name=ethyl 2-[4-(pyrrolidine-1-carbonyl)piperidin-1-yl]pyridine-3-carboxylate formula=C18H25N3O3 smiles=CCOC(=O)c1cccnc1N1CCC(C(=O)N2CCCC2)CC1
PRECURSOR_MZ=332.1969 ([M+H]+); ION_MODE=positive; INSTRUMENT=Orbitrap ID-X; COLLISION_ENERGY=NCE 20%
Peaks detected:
98.0601|68 = C5H8NO+
128.1067|28 = C7H14NO+
166.1228|47 = C10H16NO+
187.0868|32 = C11H11N2O+
261.1236|196 = C14H17N2O3+
286.1555|440 = C16H20N3O2+
332.1973|999 = C18H26N3O3+
